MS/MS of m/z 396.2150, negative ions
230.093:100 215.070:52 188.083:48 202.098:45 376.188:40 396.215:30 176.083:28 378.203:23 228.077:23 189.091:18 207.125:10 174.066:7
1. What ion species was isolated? [M-H]-
2. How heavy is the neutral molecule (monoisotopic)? 397.2226
3. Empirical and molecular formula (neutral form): C20H27N7O2
4. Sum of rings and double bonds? 11
5. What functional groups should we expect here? amide; pyridine; pyrazole; pyrimidine
6. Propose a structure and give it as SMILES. Cc1cc(CNC(=O)CCc2c(C)c3c(C)nn(C)c3[nH]c2=O)nc(N(C)C)n1
7. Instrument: Bruker timsTOF Pro 2
8. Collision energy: 40 eV
9. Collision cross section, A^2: 201.7
